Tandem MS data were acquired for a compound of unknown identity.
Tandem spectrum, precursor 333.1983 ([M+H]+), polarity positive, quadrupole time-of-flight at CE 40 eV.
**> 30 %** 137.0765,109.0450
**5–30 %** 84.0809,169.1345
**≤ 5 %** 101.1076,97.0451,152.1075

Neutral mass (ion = [M+H]+): 333.1983 - 1.0073 = 332.1910 Da.
Taking C19H25FN2O2 from the 27 candidates at 10 ppm (+3.1 ppm error, RDBE 8).
Reading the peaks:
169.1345 C9H17N2O+, loss of C10H9FO
137.0765 C9H10F+, loss of C10H16N2O2
109.0450 C7H6F+, loss of C12H20N2O2; fluorobenzyl
84.0809 C5H10N+, loss of C14H16FNO2; tetrahydropyridinium (piperidine type)
The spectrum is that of N-{1-[2-(3-fluorophenyl)-2-methylpropanoyl]piperidin-4-yl}cyclopropanecarboxamide, C19H25FN2O2, SMILES N(C(=O)C1CC1)C1CCN(C(=O)C(C)(C)c2cccc(F)c2)CC1.
